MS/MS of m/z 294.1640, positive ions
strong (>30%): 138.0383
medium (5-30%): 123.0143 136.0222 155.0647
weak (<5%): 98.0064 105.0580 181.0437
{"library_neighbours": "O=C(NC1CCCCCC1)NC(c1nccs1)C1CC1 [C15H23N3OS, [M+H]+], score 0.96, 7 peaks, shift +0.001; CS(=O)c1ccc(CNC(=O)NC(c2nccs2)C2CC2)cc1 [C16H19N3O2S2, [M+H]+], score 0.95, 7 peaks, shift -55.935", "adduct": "[M+H]+", "formula": "C15H23N3OS", "rdbe": "6", "groups": "urea; thiazole", "smiles": "CCCC1(CNC(=O)NC(c2nccs2)C2CC2)CC1", "instrument": "Bruker timsTOF Pro 2", "collision_energy": "stepped 20/40/60 eV", "ccs": "172.5"}
